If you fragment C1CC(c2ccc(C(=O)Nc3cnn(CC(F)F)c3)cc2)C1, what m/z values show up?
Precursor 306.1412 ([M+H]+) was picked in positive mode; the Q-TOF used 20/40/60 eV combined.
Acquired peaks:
#Ion m/z | Height (%)
77.0387 | 16
103.0545 | 43
131.0498 | 100
142.0658 | 4
159.0813 | 23
197.0715 | 4
261.0836 | 3
278.1103 | 22
306.1421 | 98
CCS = 180.8
